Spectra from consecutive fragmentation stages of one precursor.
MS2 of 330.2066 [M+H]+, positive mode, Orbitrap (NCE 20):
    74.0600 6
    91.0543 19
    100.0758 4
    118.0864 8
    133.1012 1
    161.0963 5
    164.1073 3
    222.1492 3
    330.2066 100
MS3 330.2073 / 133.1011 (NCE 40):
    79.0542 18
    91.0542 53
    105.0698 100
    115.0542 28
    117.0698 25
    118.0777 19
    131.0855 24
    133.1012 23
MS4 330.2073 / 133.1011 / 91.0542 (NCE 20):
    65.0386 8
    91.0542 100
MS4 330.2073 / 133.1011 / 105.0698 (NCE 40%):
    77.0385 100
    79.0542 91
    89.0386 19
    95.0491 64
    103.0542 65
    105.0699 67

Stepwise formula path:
C20H28NO3+, minus C10H15NO3 gives C10H13+, minus C3H6 gives C7H7+
C20H28NO3+, minus C10H15NO3 gives C10H13+, minus C2H4 gives C8H9+
{"formula": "C20H27NO3", "smiles": "Cc1ccc(OCC(O)CN(CCO)Cc2ccccc2)c(C)c1"}
